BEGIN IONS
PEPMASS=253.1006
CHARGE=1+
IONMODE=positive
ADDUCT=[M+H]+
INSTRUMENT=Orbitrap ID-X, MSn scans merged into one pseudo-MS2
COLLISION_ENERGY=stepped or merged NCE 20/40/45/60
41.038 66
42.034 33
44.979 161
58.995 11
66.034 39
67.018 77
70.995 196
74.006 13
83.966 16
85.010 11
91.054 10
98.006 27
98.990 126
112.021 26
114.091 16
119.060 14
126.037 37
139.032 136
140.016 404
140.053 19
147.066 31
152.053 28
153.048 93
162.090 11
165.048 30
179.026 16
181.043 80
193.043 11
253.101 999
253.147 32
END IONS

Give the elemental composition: C12H16N2O2S
Any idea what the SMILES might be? Cc1nsc(C)c1C(=O)N(C1CC1)C1COC1
